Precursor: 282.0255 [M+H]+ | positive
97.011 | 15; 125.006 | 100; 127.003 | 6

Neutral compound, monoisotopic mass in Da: 281.0180
Candidate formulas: C12H11NO3S2 (+0.7 ppm), C9H9F2NO5S (+4.5 ppm), C9H4FN5O5 (-5.1 ppm), C11H8ClN3O4 (-7.5 ppm), C8H11NO8S (-8.2 ppm); 43 CHNOPSFCl formulas within 10 ppm
Give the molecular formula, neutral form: C12H11NO3S2
Note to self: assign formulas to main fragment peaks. 125.006 C6H5OS+; 97.011 C5H5S+
Inferred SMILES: C(=O)(OC)c1csc(NC(=O)c2cscc2C)c1
Which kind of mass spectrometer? Bruker timsTOF Pro 2
Which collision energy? 20/40/60 eV combined
Collision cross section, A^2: 163.8
